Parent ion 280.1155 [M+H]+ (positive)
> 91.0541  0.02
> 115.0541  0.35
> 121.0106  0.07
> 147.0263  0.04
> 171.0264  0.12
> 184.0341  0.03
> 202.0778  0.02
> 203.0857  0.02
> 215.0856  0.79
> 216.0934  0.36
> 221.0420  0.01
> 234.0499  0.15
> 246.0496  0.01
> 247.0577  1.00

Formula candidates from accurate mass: C18H17NS (+0.2 ppm), C8H15F2N7S (+1.6 ppm), C7H17ClF3N5O (+3.0 ppm), C6H17F3N5O2P (+3.7 ppm), C9H17F4NO4 (-4.1 ppm); 11 CHNOPSFCl formulas within 5 ppm. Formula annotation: C18H17NS. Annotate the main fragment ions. 247.0577 C17H11S+, 234.0499 C16H10S+, 121.0106 C7H5S+. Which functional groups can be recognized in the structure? secondary amine; benzene ring. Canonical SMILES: CNCc1ccccc1Sc1cccc2ccccc12. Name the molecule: IFN alpha-IFNAR-IN-1. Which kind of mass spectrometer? Orbitrap ID-X. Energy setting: NCE 60%.
